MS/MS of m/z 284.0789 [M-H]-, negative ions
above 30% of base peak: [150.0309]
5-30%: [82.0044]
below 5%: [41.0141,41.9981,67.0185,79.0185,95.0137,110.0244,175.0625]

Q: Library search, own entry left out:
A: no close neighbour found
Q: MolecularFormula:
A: C13H11N5O3
Q: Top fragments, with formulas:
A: 150.0309 C6H4N3O2-; 82.0044 C2N3O-
Q: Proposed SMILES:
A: O=C(NCc1ccccn1)Nc1nnc(-c2ccco2)o1
Q: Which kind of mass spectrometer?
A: Orbitrap ID-X
Q: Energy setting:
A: 30% (normalized)
